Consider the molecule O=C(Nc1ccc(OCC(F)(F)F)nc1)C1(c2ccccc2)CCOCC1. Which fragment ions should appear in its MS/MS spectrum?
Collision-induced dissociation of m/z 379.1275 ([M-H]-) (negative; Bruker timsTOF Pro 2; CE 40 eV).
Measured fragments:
strong (>30%): 135.020
medium (5-30%): 379.128 161.098
